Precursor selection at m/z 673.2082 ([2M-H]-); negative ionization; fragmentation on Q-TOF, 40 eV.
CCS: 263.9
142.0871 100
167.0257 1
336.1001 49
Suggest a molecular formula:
C17H20ClNO4
Calc. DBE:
8
Predicted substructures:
carboxylic acid, amide, benzene ring, piperidine, aryl chloride
Proposed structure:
C1(CC(=O)O)CCCCN1C(=O)Cc1cc(Cl)cc2c1OCC2
